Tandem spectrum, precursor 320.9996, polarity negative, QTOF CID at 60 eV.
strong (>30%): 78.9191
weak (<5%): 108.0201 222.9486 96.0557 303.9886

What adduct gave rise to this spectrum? [M-H]-. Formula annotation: C12H11BrN4O2. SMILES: Cn1cc(C(N)=O)c(NC(=O)c2ccc(Br)cc2)n1.
